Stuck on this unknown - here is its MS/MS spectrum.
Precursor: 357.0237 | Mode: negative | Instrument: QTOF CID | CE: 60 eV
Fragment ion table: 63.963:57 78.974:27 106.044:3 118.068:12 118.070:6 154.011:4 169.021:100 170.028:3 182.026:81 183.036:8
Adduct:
[M-H]-
Which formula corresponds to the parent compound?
C15H16Cl2N2O2S
What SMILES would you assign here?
c1ccc(Cl)c(CNCCc2ccc(S(N)(=O)=O)cc2)c1Cl
